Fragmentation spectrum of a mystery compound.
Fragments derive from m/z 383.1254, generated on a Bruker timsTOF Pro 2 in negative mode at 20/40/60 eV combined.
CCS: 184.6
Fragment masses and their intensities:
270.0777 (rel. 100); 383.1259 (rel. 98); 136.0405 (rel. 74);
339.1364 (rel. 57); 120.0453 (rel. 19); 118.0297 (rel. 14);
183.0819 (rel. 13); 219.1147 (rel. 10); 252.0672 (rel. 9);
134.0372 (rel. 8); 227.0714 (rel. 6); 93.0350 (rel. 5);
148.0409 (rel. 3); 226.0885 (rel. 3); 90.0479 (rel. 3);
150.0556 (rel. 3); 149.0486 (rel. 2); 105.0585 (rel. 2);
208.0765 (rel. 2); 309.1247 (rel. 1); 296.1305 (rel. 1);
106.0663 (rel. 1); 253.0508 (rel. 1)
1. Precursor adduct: [M-H]-
2. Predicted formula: C20H20N2O6
3. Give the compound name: 4-{3-[(2-carbamoylphenoxy)methyl]benzoyl}morpholine-3-carboxylic acid
4. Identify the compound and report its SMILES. NC(=O)c1ccccc1OCc1cccc(C(=O)N2CCOCC2C(=O)O)c1
